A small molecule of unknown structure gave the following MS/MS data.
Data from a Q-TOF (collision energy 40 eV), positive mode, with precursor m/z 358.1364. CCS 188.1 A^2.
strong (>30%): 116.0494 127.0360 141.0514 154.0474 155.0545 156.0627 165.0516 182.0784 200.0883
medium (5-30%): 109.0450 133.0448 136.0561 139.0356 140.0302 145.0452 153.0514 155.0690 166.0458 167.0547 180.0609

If [M+H]+ is correct, the neutral compound is 358.1364 - 1.0073 = 357.1291 Da.
Taking C19H17F2N3O2 from the 75 candidates at 10 ppm (+0.7 ppm error, RDBE 12).
How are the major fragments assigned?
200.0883 C10H12F2NO+, loss of C9H6N2O
182.0784 C10H10F2N+, loss of C9H8N2O2
156.0627 C8H8F2N+, loss of C11H10N2O2
155.0545 C8H7F2N+, loss of C11H11N2O2
154.0474 C8H6F2N+, loss of C11H12N2O2
141.0514 C8H7F2+, loss of C11H11N3O2
127.0360 C7H5F2+, loss of C12H13N3O2
Likely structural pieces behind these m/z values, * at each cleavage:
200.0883 *N1CCOC(c2ccc(F)c(F)c2)C1
141.0514 *CC(*)c1ccc(F)c(F)c1
127.0360 *C(*)c1ccc(F)c(F)c1
Final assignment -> N-[(3-cyanophenyl)methyl]-2-(3,4-difluorophenyl)morpholine-4-carboxamide, C19H17F2N3O2, N#Cc1cccc(CNC(=O)N2CCOC(c3ccc(F)c(F)c3)C2)c1
